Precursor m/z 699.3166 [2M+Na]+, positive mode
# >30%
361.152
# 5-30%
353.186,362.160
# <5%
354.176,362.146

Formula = C20H22N2O3
Fragments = 361.152 C20H22N2NaO3+
Instrument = Bruker timsTOF Pro 2
Collision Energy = stepped 20/40/60 eV
Ccs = 256.1
